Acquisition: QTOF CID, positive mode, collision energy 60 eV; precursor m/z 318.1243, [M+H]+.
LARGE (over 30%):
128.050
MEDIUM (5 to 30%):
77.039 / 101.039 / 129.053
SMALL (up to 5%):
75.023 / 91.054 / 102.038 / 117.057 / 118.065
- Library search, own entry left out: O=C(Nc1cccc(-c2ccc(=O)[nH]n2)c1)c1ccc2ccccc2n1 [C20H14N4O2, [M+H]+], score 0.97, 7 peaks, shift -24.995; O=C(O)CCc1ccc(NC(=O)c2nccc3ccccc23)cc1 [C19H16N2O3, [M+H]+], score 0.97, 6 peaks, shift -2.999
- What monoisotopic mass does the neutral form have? 317.1164
- Candidate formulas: C12H20F4NO2P (+0.8 ppm), C19H15N3O2 (+1.9 ppm), C9H13F2N9O2 (+3.1 ppm), C16H19ClF3N (+3.8 ppm), C10H18F3N3O5 (-8.9 ppm); 50 CHNOPSFCl formulas within 10 ppm
- What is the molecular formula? C19H15N3O2
- What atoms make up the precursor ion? C19H16N3O2+
- Major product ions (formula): 128.050 C9H6N+; 101.039 C8H5+; 77.039 C6H5+
- Notes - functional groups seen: amide; lactam; benzene ring; pyridine
- Please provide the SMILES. O=C1CCc2cc(NC(=O)c3ccc4ccccc4n3)ccc2N1
